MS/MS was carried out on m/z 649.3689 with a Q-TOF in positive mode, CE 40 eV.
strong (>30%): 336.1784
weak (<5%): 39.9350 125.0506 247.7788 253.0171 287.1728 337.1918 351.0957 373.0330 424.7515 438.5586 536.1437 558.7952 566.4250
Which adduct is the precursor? [2M+Na]+
Which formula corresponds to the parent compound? C17H23N5O
